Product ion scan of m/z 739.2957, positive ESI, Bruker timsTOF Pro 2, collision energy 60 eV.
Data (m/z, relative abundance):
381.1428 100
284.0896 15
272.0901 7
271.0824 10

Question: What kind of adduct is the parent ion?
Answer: [2M+Na]+
Question: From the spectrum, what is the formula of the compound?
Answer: C19H22N2O5
Question: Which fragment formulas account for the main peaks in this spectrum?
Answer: 381.1428 C19H22N2NaO5+, 284.0896 C14H15NNaO4+, 272.0901 C13H15NNaO4+
Question: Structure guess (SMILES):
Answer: Cc1noc(C)c1COc1ccc(CC(=O)N2CCCC2C(=O)O)cc1
Question: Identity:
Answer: 1-(2-{4-[(3,5-dimethyl-1,2-oxazol-4-yl)methoxy]phenyl}acetyl)pyrrolidine-2-carboxylic acid
